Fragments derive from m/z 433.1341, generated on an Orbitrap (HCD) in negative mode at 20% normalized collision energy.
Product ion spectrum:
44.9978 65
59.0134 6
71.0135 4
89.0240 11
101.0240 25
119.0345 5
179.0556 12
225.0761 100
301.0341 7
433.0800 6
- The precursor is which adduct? [M+HCOO]-
- What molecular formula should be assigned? C17H24O10
- The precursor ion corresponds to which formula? C18H25O12-
- For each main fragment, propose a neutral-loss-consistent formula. 225.0761 C11H13O5-, 101.0240 C4H5O3-, 44.9978 CHO2-
- Total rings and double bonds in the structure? 6
- Classify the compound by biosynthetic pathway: Terpenoids; Monoterpenoids; Iridoids monoterpenoids
- Which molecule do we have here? Verbenalin
- Report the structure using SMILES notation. COC(=O)C1=COC(OC2OC(CO)C(O)C(O)C2O)C2C(C)CC(=O)C12
- Organism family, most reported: Verbenaceae
